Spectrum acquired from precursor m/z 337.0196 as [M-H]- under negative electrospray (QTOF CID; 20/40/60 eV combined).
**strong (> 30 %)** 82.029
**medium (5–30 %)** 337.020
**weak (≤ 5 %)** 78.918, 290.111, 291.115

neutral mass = 338.0266
formula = C14H15BrN2O3
precursor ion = C14H14BrN2O3-
diagnostic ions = 78.918 = bromide
smiles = o1cc(C)c(CN(CC(=O)O)Cc2cccc(Br)c2)n1
name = 2-{[(3-bromophenyl)methyl][(4-methyl-1,2-oxazol-3-yl)methyl]amino}acetic acid
